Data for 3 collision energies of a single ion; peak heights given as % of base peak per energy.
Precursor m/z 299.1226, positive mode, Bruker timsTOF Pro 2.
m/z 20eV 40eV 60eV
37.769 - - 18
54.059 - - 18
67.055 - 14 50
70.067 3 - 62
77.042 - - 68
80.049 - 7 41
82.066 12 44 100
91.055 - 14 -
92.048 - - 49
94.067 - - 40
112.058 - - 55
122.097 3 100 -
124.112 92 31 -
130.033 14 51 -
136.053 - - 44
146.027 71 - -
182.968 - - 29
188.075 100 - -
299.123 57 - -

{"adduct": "[M+H-CH3OH]+", "formula": "C15H23FN2O3S", "smiles": "COC(C)CS(=O)(=O)N1CCC(Nc2ccccc2F)CC1"}
